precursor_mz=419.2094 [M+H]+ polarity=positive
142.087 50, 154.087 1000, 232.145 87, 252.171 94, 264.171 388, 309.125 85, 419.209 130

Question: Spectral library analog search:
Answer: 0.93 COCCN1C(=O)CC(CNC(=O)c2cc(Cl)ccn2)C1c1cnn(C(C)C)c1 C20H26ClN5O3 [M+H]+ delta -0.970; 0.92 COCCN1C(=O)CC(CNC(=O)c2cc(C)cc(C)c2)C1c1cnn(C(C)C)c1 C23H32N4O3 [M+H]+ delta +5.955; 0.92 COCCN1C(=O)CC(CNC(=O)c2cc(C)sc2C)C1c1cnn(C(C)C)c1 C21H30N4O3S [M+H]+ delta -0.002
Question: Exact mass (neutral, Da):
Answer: 418.2016
Question: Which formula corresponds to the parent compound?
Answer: C21H27FN4O4
Question: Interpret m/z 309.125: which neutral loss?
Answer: C6H10N2
Question: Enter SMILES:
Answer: COCCN1C(=O)CC(CNC(=O)c2c(O)cccc2F)C1c1cnn(C(C)C)c1
Question: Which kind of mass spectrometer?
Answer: Bruker timsTOF Pro 2
Question: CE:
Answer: 20 eV
Question: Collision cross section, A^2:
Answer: 197.8
